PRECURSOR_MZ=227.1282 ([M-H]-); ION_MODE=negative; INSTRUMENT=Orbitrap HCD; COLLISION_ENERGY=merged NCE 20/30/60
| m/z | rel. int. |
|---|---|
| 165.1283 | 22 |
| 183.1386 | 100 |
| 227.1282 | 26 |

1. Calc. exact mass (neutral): 228.1362
2. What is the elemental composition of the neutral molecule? C12H20O4
3. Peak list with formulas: 183.1386 C11H19O2-; 165.1283 C11H17O-
4. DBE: 3
5. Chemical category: Fatty acids and conjugates
6. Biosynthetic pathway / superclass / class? Fatty acids; Fatty Acids and Conjugates; Dicarboxylic acids
7. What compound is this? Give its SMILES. O=C(O)C=CCCCCCCCCC(=O)O
8. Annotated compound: Traumatic acid
9. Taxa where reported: Meehania urticifolia
